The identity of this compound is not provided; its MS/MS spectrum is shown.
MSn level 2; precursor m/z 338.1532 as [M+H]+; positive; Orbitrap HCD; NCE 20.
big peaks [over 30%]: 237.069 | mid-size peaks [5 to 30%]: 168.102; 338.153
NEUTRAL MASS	337.1460
FORMULA	C16H23N3O3S
SMILES	CC(C)c1cc(=O)n2c(n1)SCC2CC(=O)NCC1CCCO1
